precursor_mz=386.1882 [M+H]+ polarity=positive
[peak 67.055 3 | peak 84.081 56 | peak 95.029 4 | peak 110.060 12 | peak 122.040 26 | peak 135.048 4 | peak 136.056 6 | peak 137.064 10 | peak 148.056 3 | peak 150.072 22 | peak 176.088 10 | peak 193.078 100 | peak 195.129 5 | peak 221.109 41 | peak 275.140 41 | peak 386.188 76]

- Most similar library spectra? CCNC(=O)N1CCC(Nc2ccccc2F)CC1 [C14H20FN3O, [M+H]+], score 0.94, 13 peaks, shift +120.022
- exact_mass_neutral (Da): 385.1802
- Determine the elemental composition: C21H24FN3O3
- Ion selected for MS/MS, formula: C21H25FN3O3+
- Key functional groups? aniline nitrogen, urea, benzene ring, piperidine, aryl fluoride
- Annotated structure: O=C(NCC1COc2ccccc2O1)N1CCC(Nc2ccc(F)cc2)CC1
- Which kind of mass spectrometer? Bruker timsTOF Pro 2
- CE: stepped 20/40/60 eV
- CCS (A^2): 181.1
